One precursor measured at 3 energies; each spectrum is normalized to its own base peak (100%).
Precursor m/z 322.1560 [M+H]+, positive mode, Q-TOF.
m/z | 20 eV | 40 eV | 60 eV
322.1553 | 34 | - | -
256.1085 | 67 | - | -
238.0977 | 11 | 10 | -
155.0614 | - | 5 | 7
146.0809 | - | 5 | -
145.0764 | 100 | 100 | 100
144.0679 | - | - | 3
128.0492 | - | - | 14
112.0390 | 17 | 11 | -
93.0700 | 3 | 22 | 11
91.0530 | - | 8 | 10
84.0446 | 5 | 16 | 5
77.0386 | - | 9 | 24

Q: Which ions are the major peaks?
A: 256.1085 C14H14N3O2+, 238.0977 C14H12N3O+, 145.0764 C9H9N2+, 128.0492 C9H6N+, 112.0390 C5H6NO2+, 93.0700 C7H9+, 91.0530 C7H7+, 84.0446 C4H6NO+
Q: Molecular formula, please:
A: C19H19N3O2
Q: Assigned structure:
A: O=C(CNC(=O)C1CC2C=CC1C2)Nc1cccc2cccnc12
